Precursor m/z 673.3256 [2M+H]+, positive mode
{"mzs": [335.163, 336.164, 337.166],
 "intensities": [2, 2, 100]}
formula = C19H20N4O2
precursor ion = C38H41N8O4+
fragments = 337.166 C19H21N4O2+
rdbe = 12
instrument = Bruker timsTOF Pro 2
collision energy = 20 eV
ccs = 255.4
